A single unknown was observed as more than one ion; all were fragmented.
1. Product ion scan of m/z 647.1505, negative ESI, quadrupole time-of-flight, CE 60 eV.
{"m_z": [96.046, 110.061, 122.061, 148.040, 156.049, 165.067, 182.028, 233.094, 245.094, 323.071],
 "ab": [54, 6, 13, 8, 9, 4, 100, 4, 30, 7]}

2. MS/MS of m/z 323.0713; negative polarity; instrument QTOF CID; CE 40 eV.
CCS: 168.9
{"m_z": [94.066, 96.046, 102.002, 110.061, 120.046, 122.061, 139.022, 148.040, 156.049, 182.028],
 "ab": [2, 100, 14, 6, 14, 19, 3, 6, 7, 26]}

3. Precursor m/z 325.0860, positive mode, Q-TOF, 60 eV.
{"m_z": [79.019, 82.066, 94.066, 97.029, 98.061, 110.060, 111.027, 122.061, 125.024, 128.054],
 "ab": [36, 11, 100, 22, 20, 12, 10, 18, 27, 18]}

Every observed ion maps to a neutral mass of 324.0789 from 647.1505 as [2M-H]-; 324.0786 from 323.0713 as [M-H]-; 324.0787 from 325.0860 as [M+H]+.
FORMULA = C14H16N2O5S
FRAGMENTS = from the [2M-H]- precursor, 245.094 C13H13N2O3-; 182.028 C8H8NO2S-; 156.049 C7H10NOS-; 122.061 C7H8NO-; 96.046 C5H6NO-
SMILES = CC12CCC(=O)N1C(C(=O)NCc1ccc(C(=O)O)o1)CS2
NAME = 5-[({7a-methyl-5-oxo-hexahydropyrrolo[2,1-b][1,3]thiazol-3-yl}formamido)methyl]furan-2-carboxylic acid
